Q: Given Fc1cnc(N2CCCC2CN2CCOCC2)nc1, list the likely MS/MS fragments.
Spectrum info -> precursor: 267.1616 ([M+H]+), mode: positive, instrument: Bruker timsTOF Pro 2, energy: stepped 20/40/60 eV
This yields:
97.020 13
114.047 3
124.031 5
126.047 24
138.047 5
152.062 33
180.094 100
267.162 35
